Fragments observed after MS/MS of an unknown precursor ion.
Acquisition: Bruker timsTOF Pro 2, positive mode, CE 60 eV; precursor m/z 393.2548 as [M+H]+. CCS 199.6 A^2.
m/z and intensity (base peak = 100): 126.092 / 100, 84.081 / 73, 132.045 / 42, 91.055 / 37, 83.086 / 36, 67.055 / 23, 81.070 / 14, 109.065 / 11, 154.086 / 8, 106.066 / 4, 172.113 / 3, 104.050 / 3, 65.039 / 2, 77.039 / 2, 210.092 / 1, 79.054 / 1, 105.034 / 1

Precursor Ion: C25H33N2O2+
Formula: C25H32N2O2
Smiles: CC(C)(C)NC(=O)CC1(C(=O)Nc2ccccc2Cc2ccccc2)CCCC1
